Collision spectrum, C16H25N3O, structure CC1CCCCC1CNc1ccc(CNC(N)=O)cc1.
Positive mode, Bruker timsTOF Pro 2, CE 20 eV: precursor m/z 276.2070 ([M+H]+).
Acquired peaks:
106.066	100
276.207	82
166.098	21
111.117	9
69.070	9
94.066	9
216.175	3
CCS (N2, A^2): 176.9
